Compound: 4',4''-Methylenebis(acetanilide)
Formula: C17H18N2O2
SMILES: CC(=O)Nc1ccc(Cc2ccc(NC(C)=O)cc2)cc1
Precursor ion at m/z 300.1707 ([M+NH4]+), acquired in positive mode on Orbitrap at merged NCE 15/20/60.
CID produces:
106.0651 [100.0] [C7H8N+] / 148.0757 [33.9] [C9H10NO+] / 241.1343 [24.3] [C15H17N2O+] / 283.1453 [25.5] [C17H19N2O2+]
